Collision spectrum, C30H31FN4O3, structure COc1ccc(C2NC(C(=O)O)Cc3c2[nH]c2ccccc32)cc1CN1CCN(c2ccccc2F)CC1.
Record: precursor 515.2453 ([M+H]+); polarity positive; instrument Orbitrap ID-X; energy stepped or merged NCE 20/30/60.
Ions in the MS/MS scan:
130.065 35 C9H8N+
169.076 95 C11H9N2+
179.098 27 C10H12FN2+
217.089 31
230.097 36 C17H12N+
231.104 80
232.112 24 C17H14N+
234.128 24 C17H16N+
247.099 84
248.107 27 C17H14NO+
262.123 100 C18H16NO+
264.139 63 C18H18NO+
274.123 32 C19H16NO+
291.150 57
335.139 46 C20H19N2O3+
442.230 34 C28H29FN3O+
